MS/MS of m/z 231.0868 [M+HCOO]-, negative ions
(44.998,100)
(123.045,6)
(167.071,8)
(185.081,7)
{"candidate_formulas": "C9H14O4 (-3.3 ppm), C10H15FS (+4.0 ppm)", "formula": "C9H14O4", "fragments": "185.081 C9H13O4-, 167.071 C9H11O3-, 123.045 C7H7O2-, 44.998 CHO2-", "neutral_losses": "CH2O2 (formic acid from the adduct) to 185.081", "class": "Dihydrofurans / Furanones", "np_class": "Polyketides; Linear polyketides; Acetogenins", "groups": "lactone, alcohol", "smiles": "CC(O)CC1=CC(C(C)O)OC1=O", "main_family": "Trichocomaceae", "instrument": "Orbitrap ID-X", "collision_energy": "20% (normalized)"}
